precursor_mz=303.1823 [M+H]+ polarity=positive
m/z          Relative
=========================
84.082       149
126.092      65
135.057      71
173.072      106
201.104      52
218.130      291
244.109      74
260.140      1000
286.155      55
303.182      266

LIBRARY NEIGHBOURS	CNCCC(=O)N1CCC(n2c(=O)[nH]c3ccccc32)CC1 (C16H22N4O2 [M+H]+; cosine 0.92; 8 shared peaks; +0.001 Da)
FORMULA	C16H22N4O2
FRAGMENTS	286.155 C16H20N3O2+, 260.140 C14H18N3O2+, 244.109 C13H14N3O2+, 218.130 C12H16N3O+, 173.072 C10H9N2O+, 135.057 C7H7N2O+, 126.092 C7H12NO+, 84.082 C5H10N+
NEUTRAL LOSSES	H3N (ammonia) to 286.155
DIAGNOSTIC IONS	84.082 = tetrahydropyridinium (piperidine type)
SMILES	CC(N)CC(=O)N1CCC(n2c(=O)[nH]c3ccccc32)CC1
INSTRUMENT	Bruker timsTOF Pro 2
COLLISION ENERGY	20/40/60 eV combined
CCS	169.8
